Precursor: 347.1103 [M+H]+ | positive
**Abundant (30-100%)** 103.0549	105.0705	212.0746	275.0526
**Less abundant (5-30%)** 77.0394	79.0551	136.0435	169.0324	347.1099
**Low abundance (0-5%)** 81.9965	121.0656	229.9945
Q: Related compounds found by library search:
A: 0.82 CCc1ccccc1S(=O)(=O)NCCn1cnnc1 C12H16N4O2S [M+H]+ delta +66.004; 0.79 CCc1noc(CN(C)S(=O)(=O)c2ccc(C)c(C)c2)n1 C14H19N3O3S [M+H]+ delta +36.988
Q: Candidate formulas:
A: C14H22N2O4S2 (+2.7 ppm), C9H14F4N6O4 (+5.1 ppm), C13H17F2N4O3P (+6.9 ppm), C16H18ClF3N2O (-8.5 ppm); 94 CHNOPSFCl formulas within 10 ppm
Q: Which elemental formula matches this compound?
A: C14H22N2O4S2
Q: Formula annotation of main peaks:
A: 275.0526 C10H15N2O3S2+, 212.0746 C10H14NO2S+, 105.0705 C8H9+
Q: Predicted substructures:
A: sulfonamide, benzene ring
Q: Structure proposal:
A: CC(NS(=O)(=O)CC1CC1)c1cccc(S(=O)(=O)N(C)C)c1
Q: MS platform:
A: Bruker timsTOF Pro 2
Q: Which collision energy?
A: stepped 20/40/60 eV
